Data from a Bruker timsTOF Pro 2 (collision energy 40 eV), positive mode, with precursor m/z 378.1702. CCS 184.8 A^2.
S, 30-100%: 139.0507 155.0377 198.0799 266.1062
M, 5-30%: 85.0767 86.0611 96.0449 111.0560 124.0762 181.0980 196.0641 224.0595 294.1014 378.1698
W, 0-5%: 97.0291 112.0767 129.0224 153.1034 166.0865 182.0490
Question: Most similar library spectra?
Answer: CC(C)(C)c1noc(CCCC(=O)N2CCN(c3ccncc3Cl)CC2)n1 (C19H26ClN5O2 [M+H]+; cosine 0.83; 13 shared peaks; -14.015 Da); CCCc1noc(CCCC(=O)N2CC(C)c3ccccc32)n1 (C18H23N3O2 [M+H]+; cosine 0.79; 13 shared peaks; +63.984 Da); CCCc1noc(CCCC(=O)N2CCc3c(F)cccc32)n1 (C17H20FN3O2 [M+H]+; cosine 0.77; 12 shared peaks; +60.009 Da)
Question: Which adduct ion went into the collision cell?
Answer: [M+H]+
Question: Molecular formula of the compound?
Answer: C18H24ClN5O2
Question: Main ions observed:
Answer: 266.1062 C13H17ClN3O+; 198.0799 C9H13ClN3+; 196.0641 C9H11ClN3+; 155.0377 C7H8ClN2+; 139.0507 C6H7N2O2+; 124.0762 C7H10NO+; 111.0560 C5H7N2O+; 85.0767 C4H9N2+
Question: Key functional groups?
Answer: amide, pyridine, piperazine, aryl chloride
Question: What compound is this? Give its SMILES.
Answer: CCCc1noc(CCCC(=O)N2CCN(c3ccncc3Cl)CC2)n1
